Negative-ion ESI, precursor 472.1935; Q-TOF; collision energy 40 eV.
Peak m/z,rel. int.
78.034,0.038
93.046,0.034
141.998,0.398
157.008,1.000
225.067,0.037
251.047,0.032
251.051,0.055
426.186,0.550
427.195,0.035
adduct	[M+HCOO]-
formula	C23H29N3O3S
precursor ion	C24H30N3O5S-
neutral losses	CH2O2 (formic acid from the adduct) to 426.186
smiles	CC(NC(=O)C1CCN(S(=O)(=O)c2cccnc2)CC1)c1ccc2c(c1)CCCC2
